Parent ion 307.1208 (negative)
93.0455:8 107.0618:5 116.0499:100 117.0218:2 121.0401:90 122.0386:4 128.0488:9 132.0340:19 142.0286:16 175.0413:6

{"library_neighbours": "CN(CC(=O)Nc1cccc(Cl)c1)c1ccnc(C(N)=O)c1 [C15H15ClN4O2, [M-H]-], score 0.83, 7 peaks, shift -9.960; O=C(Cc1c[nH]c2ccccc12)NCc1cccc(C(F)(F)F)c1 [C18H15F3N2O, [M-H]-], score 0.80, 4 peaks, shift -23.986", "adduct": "[M-H]-", "neutral_mass": "308.1273", "formula": "C17H16N4O2", "smiles": "C#Cc1cccc(NC(=O)CN(C)c2ccnc(C(N)=O)c2)c1", "instrument": "Bruker timsTOF Pro 2", "collision_energy": "60 eV", "ccs": "180.1"}
